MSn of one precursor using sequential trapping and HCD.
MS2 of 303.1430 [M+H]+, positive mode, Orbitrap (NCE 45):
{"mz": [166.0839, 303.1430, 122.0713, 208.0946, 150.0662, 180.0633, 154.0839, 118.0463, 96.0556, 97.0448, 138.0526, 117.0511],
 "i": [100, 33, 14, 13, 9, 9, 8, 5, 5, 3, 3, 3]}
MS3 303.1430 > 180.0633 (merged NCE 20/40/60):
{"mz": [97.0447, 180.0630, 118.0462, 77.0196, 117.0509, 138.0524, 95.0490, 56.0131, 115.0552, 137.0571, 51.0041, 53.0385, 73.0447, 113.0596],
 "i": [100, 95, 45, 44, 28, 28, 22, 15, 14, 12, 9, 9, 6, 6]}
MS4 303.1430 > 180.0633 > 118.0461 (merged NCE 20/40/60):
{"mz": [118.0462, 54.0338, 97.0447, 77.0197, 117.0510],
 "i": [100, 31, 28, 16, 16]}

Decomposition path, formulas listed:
C13H18F3N4O+ -(C6H9N3)-> C7H9F3NO+ -(C2H3FO)-> C5H6F2N+
formula: C13H17F3N4O
smiles: O=C(C1CCc2nncn2C1)N1CCC(C(F)(F)F)CC1
